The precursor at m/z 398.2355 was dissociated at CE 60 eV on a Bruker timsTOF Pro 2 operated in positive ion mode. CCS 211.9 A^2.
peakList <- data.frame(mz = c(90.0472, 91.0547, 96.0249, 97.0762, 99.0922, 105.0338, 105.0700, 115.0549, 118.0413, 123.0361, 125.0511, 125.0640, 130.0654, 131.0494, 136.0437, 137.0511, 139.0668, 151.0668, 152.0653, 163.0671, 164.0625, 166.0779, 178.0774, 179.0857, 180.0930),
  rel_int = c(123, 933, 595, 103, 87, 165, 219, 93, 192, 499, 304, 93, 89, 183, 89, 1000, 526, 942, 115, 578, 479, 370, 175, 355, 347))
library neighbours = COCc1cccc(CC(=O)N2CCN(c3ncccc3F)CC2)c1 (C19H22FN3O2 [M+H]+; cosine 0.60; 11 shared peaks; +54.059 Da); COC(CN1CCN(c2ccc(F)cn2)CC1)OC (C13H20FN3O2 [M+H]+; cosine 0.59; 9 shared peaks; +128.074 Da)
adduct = [M+H]+
formula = C22H28FN5O
precursor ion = C22H29FN5O+
fragments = 151.0668 C8H8FN2+; 137.0511 C7H6FN2+; 91.0547 C7H7+
diagnostic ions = 91.0547 = benzyl/tropylium
smiles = CN1CCN(Cc2ccc(C(=O)N3CCN(c4ccc(F)cn4)CC3)cc2)CC1
